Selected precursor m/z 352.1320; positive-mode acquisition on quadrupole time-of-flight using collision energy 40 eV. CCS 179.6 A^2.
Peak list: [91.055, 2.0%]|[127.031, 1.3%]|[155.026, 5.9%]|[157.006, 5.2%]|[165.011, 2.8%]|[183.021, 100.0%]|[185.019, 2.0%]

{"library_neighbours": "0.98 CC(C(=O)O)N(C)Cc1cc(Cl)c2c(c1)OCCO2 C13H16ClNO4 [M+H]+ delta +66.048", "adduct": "[M+H]+", "formula": "C18H22ClNO4", "smiles": "O=C(O)C1CC2CCCCC2N1Cc1cc(Cl)c2c(c1)OCCO2"}
